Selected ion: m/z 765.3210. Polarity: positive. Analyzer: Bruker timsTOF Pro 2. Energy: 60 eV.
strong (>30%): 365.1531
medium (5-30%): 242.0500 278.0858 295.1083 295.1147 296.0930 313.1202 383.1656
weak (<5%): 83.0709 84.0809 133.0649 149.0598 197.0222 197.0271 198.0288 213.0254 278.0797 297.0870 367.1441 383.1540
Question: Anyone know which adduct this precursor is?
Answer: [2M+H]+
Question: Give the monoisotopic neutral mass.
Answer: 382.1562
Question: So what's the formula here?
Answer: C18H26N2O5S
Question: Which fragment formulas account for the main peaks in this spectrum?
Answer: 365.1531 C18H25N2O4S+; 313.1202 C14H21N2O4S+
Question: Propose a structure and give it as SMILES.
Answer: Cc1ccc(S(=O)(=O)N2CCCC(NC(=O)C(C)C)C2)c(C)c1C(=O)O
